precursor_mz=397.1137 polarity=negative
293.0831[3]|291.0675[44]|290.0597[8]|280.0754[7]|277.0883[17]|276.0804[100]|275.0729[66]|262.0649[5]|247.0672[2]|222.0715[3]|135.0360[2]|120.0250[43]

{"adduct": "[M-H]-", "candidate_formulas": "C20H19FN4O2S (-0.8 ppm), C14H27ClN4O3S2 (-0.8 ppm), C19H23FO6S (+2.6 ppm); 83 CHNOPSFCl formulas within 5 ppm", "formula": "C20H19FN4O2S", "fragments": "277.0883 C16H10FN4-, 275.0729 C16H8FN4-, 120.0250 C7H3FN-", "class": "Organoheterocyclic compounds > Quinolines and derivatives > Aminoquinolines and derivatives", "smiles": "CC(C)(C)S(=O)(=O)c1ccc2nccc(Nc3n[nH]c4ccc(F)cc34)c2c1", "instrument": "Orbitrap ID-X", "collision_energy": "NCE 60%"}
